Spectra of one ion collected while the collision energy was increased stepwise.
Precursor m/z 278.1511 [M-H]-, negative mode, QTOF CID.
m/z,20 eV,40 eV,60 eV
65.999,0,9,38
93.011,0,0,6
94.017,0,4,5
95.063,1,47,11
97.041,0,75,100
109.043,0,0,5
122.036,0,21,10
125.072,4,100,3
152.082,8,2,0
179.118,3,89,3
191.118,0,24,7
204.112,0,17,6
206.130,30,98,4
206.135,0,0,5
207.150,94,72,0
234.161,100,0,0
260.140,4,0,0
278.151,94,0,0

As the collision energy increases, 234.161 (C13H20N3O-) gives way to 97.041 (C4H5N2O-) as the dominant ion.
FRAGMENTS: 234.161 C13H20N3O-; 206.130 C11H16N3O-; 191.118 C11H15N2O-; 125.072 C6H9N2O-; 122.036 C5H4N3O-; 97.041 C4H5N2O-; 95.063 C5H7N2-; 65.999 C3NO-
FORMULA: C14H21N3O3
SMILES: CCn1cc(C(=O)N(CC(=O)O)C2CCCCC2)cn1
